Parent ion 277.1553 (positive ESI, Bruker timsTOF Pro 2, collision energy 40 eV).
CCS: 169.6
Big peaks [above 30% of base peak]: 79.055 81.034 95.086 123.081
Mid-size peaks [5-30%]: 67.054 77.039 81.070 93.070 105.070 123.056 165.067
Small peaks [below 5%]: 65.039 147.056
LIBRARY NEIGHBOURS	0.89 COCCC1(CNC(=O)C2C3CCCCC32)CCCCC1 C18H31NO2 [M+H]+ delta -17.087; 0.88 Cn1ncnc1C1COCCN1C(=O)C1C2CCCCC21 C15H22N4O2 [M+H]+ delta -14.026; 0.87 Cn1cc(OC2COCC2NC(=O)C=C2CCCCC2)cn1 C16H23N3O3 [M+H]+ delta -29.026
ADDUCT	[M+H]+
CANDIDATE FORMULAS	C15H20N2O3 (+2.3 ppm), C13H22F2N2S (+3.1 ppm), C10H21ClN6O (+5.4 ppm), C15H23ClF2 (+8.7 ppm); 14 CHNOPSFCl formulas within 10 ppm
FORMULA	C15H20N2O3
SMILES	COC(=O)c1[nH]c(C)cc1NC(=O)C1C2CCCCC21
